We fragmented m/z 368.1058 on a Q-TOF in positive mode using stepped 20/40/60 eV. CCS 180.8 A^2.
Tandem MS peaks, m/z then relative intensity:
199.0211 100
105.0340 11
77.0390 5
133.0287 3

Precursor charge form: [M+H]+. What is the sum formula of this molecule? C16H15F2N3O5. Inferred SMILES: Cc1noc(C2COCCN2C(=O)c2ccc3c(c2C)OC(F)(F)O3)n1.
